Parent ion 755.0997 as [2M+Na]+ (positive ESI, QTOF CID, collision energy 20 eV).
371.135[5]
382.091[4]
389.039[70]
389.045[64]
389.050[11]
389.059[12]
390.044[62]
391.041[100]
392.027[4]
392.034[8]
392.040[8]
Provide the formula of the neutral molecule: C17H16Cl2N2O3
